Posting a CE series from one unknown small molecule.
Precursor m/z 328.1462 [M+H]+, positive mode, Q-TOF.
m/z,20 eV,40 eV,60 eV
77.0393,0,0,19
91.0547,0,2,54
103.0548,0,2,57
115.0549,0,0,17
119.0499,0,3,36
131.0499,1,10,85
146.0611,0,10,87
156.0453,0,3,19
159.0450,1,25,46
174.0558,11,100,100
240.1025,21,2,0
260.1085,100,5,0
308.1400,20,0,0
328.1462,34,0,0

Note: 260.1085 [C15H15FNO2+] is the top peak at low CE, replaced by 174.0558 [C10H8NO2+] once the energy is high.
Question: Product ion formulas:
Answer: 308.1400 C18H18N3O2+, 260.1085 C15H15FNO2+, 240.1025 C15H14NO2+, 174.0558 C10H8NO2+, 159.0450 C10H7O2+, 115.0549 C6H8FO+, 103.0548 C8H7+, 91.0547 C7H7+
Question: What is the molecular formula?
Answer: C18H18FN3O2
Question: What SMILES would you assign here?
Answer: O=C(NCC1(CF)CC1)c1oc2ccccc2c1Cn1cccn1
Question: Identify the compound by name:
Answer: N-{[1-(fluoromethyl)cyclopropyl]methyl}-3-[(1H-pyrazol-1-yl)methyl]-1-benzofuran-2-carboxamide
